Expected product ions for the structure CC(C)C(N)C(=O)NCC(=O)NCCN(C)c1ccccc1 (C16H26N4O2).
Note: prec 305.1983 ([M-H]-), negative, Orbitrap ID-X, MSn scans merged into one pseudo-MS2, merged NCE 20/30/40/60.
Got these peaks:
**High (>30%)** 106.0662 [C7H8N-],198.1245 [C9H16N3O2-],206.1297 [C11H16N3O-],305.1981 [C16H25N4O2-]
**Mid (5-30%)** 41.9983 [CNO-],73.0406 [C2H5N2O-],99.0563 [C4H7N2O-],115.0877 [C5H11N2O-],125.0720 [C6H9N2O-],127.0876 [C6H11N2O-],129.1031 [C6H13N2O-],155.0825 [C7H11N2O2-]
**Low (<5%)** 92.0506 [C6H6N-],153.0907 [C7H11N3O-],172.1086 [C7H14N3O2-]
